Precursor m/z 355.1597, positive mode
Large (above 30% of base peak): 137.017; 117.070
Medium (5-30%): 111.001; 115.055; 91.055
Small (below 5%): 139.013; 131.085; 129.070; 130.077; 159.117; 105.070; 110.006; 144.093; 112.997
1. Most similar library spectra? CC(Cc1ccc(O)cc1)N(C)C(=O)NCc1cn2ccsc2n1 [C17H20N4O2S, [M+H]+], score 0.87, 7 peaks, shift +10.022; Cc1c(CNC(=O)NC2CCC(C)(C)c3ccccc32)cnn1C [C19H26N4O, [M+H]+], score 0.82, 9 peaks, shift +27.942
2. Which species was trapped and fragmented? [M+H]+
3. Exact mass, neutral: 354.1514
4. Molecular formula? C19H22N4OS
5. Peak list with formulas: 137.017 C6H5N2S+, 131.085 C10H11+, 117.070 C9H9+, 115.055 C9H7+, 91.055 C7H7+
6. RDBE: 11
7. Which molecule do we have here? 1-(4,4-dimethyl-1,2,3,4-tetrahydronaphthalen-1-yl)-3-({imidazo[2,1-b][1,3]thiazol-6-yl}methyl)urea
8. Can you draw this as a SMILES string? n1c(CNC(=O)NC2CCC(C)(C)c3ccccc32)cn2ccsc12
9. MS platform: Bruker timsTOF Pro 2
10. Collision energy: 60 eV
11. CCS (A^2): 190.4
